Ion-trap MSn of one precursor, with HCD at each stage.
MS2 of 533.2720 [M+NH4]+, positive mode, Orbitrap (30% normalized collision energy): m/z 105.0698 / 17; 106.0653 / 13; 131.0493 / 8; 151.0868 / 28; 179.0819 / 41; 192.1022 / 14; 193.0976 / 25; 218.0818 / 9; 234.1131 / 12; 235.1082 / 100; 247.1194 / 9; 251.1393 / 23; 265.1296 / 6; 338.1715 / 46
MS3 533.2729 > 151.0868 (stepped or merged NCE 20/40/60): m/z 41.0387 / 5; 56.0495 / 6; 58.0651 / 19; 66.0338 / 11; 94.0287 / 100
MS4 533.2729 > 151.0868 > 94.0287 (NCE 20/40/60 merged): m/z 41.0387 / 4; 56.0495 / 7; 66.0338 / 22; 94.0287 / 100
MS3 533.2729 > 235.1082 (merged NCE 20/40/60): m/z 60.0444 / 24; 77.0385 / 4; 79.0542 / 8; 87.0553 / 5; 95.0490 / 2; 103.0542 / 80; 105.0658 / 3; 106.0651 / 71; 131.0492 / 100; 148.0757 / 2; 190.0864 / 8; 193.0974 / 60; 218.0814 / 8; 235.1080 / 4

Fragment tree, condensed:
C25H37N6O7+ -(C17H26N4O6)-> C8H11N2O+ -(C3H7N)-> C5H4NO+
C25H37N6O7+ -(C13H22N4O4)-> C12H15N2O3+
FORMULA	C25H33N5O7
CLASS	Hybrid peptides
SMILES	CCC(NC(=O)CC(NC(=O)C(CO)NC(=O)C(CC)NC(=O)c1ccc[nH]1)c1ccccc1)C(=O)O
NAME	Asterinin D
MAIN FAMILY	Asteraceae
